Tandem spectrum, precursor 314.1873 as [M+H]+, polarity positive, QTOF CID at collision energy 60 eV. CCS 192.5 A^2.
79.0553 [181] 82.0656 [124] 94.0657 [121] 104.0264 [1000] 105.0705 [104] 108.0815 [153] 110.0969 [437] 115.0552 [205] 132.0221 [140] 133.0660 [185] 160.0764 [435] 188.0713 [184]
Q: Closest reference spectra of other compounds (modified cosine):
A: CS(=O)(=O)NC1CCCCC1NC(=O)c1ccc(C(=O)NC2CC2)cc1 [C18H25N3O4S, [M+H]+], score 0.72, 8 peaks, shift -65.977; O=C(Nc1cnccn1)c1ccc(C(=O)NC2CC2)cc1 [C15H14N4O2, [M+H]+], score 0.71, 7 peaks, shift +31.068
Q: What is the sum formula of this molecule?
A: C18H23N3O2
Q: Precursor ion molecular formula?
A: C18H24N3O2+
Q: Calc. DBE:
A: 9
Q: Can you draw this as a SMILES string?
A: O=C(NC1CC1)c1ccc(C(=O)NC23CCCN(CC2)C3)cc1
